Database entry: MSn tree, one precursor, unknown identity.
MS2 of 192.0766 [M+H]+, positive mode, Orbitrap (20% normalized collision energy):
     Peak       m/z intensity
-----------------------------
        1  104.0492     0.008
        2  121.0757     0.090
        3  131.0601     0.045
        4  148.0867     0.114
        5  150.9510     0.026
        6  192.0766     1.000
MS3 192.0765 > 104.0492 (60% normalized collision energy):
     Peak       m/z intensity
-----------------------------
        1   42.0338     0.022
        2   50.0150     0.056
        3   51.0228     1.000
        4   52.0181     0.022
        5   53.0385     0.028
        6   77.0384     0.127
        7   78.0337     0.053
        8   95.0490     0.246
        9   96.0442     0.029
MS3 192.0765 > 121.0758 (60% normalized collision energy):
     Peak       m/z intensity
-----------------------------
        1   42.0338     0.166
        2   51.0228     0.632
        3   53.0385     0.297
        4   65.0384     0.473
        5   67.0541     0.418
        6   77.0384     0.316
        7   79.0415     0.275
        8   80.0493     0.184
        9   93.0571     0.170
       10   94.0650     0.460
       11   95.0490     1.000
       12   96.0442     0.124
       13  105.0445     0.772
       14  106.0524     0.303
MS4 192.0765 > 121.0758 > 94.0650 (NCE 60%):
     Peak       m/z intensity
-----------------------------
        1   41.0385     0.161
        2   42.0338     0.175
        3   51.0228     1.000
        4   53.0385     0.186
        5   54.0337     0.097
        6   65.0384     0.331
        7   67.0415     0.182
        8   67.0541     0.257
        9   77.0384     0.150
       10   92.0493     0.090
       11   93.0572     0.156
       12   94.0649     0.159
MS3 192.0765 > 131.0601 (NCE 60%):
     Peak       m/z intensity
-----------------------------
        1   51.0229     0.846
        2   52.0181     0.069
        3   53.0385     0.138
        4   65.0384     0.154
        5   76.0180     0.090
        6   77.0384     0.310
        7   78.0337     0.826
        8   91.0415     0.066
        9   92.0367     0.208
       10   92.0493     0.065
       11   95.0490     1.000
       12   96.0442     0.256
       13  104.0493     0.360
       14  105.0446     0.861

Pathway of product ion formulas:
C9H10N3O2+ -(CH3NO2)-> C8H7N2+
Formula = C9H9N3O2
Smiles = Cc1cnc2nn(CC(=O)O)cc2c1
